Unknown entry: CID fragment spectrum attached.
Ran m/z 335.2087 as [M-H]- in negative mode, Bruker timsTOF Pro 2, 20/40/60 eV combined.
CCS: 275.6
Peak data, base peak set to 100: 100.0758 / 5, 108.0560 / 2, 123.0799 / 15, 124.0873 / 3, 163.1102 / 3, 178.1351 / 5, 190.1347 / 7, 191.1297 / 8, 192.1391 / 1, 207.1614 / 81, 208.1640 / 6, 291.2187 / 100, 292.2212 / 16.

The [M-H]- assignment implies a neutral mass of 335.2087 + 1.0073 = 336.2160 Da.
Candidates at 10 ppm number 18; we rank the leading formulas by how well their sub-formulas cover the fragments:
C17H28N4O3 -0.5 ppm, 91%
C10H25FN10O2 +4.1 ppm, 91%
C15H33N2O4P -5.4 ppm, 90%
C11H29N8O2P +2.6 ppm, 88%
Rather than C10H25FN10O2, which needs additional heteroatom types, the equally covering C17H28N4O3 is selected (-0.5 ppm, RDBE 6).
What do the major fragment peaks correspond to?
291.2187 C16H27N4O-, loss of carbon dioxide (CO2)
207.1614 C11H19N4-, loss of C6H8O3
191.1297 C10H15N4-, loss of C7H12O3
190.1347 C11H16N3-, loss of C6H11NO3
178.1351 C10H16N3-, loss of C7H11NO3
123.0799 C8H11O-, loss of C9H16N4O2
100.0758 C5H10NO-, loss of C12H17N3O2
Which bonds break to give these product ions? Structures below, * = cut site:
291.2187 *C(C(=O)N1CCC(Cc2n[nH]c(C(C)C)n2)CC1)C(C)C
207.1614 *N1CCC(Cc2n[nH]c(C(C)C)n2)CC1
190.1347 *CCC(CC*)Cc1n[nH]c(C(C)C)n1
Answer: 3-methyl-2-(4-{[5-(propan-2-yl)-1H-1,2,4-triazol-3-yl]methyl}piperidine-1-carbonyl)butanoic acid; C17H28N4O3; C(C(=O)O)(C(=O)N1CCC(Cc2n[nH]c(C(C)C)n2)CC1)C(C)C
